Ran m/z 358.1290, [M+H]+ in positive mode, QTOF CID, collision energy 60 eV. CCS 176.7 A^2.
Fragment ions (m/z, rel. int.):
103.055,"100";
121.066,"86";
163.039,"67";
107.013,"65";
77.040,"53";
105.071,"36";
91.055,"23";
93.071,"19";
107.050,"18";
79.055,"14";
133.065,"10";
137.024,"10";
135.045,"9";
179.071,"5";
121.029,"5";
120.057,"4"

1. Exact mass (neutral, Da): 357.1212
2. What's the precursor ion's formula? C19H20NO6+
3. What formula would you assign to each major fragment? 163.039 C9H7O3+; 121.066 C8H9O+; 107.013 C6H3O2+; 103.055 C8H7+; 77.040 C6H5+
4. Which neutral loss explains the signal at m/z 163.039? C10H13NO3
5. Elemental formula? C19H19NO6
6. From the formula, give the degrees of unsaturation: 11
7. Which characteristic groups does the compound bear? carboxylic acid, amide, benzene ring
8. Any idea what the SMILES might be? O=C(O)COc1ccc(CCNC(=O)c2cccc3c2OCCO3)cc1
